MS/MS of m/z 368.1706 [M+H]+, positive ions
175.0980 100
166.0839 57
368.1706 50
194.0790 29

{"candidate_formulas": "C14H21F4N5O2 (+0.5 ppm), C18H25NO7 (+0.6 ppm), C11H22F5N5O3 (-2.6 ppm), C17H20F3N5O (+3.6 ppm), C13H25F4NO6 (+4.1 ppm); 31 CHNOPSFCl formulas within 5 ppm", "formula": "C17H20F3N5O", "precursor_ion": "C17H21F3N5O+", "smiles": "Cn1cnc(-c2cccc(NC(=O)C3CCCN(CC(F)(F)F)C3)c2)n1", "instrument": "Orbitrap ID-X", "collision_energy": "20% (normalized)"}
